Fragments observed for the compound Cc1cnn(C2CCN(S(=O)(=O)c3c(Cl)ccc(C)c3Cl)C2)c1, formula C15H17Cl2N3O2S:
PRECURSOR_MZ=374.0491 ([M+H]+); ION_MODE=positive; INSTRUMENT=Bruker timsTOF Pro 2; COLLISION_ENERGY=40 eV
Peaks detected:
large [over 30%]: [222.9384 [C7H5Cl2O2S+] 174.9714 158.9765 [C7H5Cl2+]]
medium [5 to 30%]: [214.0643 [C8H12N3O2S+] 186.9825 146.9766 [C6H5Cl2+] 122.9999 [C7H4Cl+] 83.0609 [C4H7N2+] 69.0576 [C4H7N+] 68.0501 [C4H6N+]]
small [up to 5%]: [110.9999 [C6H4Cl+]]
Collision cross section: 178.3
